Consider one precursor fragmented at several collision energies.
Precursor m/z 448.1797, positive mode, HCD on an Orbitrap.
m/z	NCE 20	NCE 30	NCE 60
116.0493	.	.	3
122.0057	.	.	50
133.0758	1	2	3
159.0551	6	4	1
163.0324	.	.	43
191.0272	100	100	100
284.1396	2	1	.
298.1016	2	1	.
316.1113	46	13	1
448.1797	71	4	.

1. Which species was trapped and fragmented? [M+H]+
2. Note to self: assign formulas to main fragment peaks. 191.0272 C9H7N2OS+; 163.0324 C8H7N2S+
3. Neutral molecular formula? C24H25N5O2S
4. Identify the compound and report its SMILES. Cc1ccccc1-c1noc(CC2CCCN(C(=O)c3cc(-c4cccs4)nn3C)C2)n1
